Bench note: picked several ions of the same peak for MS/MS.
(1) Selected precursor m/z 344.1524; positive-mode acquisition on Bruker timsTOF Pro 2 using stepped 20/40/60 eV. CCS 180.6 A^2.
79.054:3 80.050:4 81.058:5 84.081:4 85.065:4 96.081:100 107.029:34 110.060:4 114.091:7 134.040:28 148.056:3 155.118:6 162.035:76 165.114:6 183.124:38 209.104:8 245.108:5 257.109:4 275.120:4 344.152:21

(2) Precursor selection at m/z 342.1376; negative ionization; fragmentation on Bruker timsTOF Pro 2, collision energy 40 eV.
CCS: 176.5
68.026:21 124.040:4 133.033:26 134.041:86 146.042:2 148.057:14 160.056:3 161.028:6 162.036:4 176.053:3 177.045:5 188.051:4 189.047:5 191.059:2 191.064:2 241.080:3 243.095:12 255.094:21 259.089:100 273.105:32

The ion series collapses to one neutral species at 343.1451 from 344.1524 as [M+H]+; 343.1449 from 342.1376 as [M-H]-.
Formula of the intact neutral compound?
C17H18FN5O2
Interpreted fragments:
from the [M+H]+ precursor, 209.104 C9H13N4O2+, 183.124 C8H15N4O+, 162.035 C9H5FNO+, 134.040 C8H5FN+, 96.081 C6H10N+
Structure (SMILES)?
O=C(c1cc2cc(F)ccc2[nH]1)N1CCCC(O)(Cn2ccnn2)C1
